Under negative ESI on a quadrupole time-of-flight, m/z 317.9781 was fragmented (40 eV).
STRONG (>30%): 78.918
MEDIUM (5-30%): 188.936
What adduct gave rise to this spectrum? [M-H]-. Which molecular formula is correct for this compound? C11H11BrFNO4. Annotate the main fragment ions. 188.936 C6H3BrFO-, 78.918 Br-. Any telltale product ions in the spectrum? 78.918 = bromide. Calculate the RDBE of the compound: 6. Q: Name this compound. 3-[2-(2-bromo-4-fluorophenoxy)acetamido]propanoic acid. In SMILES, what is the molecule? O=C(O)CCNC(=O)COc1ccc(F)cc1Br.
